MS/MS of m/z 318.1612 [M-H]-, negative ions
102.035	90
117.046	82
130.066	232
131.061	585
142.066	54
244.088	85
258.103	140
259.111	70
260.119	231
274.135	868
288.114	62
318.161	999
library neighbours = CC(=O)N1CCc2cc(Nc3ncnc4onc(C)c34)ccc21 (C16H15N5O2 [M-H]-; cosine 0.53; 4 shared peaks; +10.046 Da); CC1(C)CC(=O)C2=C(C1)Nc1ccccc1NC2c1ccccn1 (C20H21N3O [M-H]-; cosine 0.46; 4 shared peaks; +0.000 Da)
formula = C20H21N3O
fragments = 274.135 C18H16N3-; 260.119 C17H14N3-; 258.103 C17H12N3-; 244.088 C16H10N3-; 131.061 C8H7N2-; 130.066 C9H8N-; 117.046 C7H5N2-; 102.035 C7H4N-
smiles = c1ccc2[nH]c(C)c(Cc3nc4ccccc4n3CC(C)O)c2c1
instrument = Orbitrap ID-X
collision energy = stepped or merged NCE 20/30/60
